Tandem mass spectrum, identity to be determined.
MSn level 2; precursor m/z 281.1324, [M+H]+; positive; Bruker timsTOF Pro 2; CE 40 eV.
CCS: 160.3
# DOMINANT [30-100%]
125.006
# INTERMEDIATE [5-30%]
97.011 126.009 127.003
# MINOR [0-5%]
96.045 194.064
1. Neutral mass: 280.1245
2. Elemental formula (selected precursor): C14H21N2O2S+
3. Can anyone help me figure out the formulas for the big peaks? 125.006 C6H5OS+, 97.011 C5H5S+
4. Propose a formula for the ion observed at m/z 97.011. C5H5S+
5. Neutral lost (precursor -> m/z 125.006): C8H16N2O
6. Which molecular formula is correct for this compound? C14H20N2O2S
7. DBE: 6
8. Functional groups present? amide; tertiary amine; morpholine; pyrrolidine; thiophene
9. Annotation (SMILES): Cc1cscc1C(=O)N1CCC(N2CCOCC2)C1
